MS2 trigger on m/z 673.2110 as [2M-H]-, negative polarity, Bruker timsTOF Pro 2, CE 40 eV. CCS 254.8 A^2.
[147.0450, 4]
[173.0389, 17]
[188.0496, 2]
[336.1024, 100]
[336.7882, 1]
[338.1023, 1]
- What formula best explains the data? C15H19N3O4S
- Which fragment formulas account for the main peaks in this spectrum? 336.1024 C15H18N3O4S-, 173.0389 C6H9N2O2S-, 147.0450 C9H7O2-
- What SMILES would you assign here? CCn1cc(S(=O)(=O)NC(Cc2ccccc2)C(=O)O)nc1C
- What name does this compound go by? (2R)-2-(1-ethyl-2-methyl-1H-imidazole-4-sulfonamido)-3-phenylpropanoic acid
